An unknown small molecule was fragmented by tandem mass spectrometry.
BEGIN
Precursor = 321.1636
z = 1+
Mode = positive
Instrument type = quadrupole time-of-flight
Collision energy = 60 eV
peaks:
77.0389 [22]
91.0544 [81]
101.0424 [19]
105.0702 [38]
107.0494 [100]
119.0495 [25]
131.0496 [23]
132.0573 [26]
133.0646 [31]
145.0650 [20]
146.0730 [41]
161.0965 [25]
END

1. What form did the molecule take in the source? [M+H]+
2. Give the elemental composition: C17H24N2O2S
3. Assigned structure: O1c2ccccc2C(NC(=O)NC2CCSCC2)CC1(C)C
